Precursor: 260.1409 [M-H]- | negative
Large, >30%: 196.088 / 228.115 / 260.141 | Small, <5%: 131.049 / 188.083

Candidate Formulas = C7H19N9S (-0.9 ppm), C14H19N3O2 (+1.7 ppm), C11H20FN3O3 (-2.7 ppm), C12H24NO3P (-4.6 ppm), C9H19F4N3O (+6.7 ppm); 8 CHNOPSFCl formulas within 10 ppm
Formula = C14H19N3O2
Groups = methoxy, benzene ring, pyrrolidine, imidazole
Smiles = C1C(OC)CC(COC)N1c1nc2ccccc2[nH]1
Instrument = Bruker timsTOF Pro 2
Collision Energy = 20 eV
Ccs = 164.3
